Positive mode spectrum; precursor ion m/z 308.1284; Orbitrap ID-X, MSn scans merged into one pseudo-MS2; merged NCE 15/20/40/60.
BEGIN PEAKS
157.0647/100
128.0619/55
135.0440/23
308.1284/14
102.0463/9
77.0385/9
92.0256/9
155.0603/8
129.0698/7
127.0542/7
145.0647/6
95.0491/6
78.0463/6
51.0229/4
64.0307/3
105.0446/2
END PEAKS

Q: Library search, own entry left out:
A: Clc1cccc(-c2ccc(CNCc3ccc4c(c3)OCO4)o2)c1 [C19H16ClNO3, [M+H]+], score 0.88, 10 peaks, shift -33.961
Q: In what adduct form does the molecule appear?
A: [M+H]+
Q: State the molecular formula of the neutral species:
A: C19H17NO3
Q: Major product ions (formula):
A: 157.0647 C11H9O+, 145.0647 C10H9O+, 135.0440 C8H7O2+, 129.0698 C10H9+, 128.0619 C10H8+, 127.0542 C10H7+, 92.0256 C6H4O+, 77.0385 C6H5+
Q: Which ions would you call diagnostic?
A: 135.0440 = methylenedioxybenzyl or methoxybenzoyl; 77.0385 = phenyl
Q: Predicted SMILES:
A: COc1ccc(C(=O)NCc2ccc(-c3ccoc3)cc2)cc1
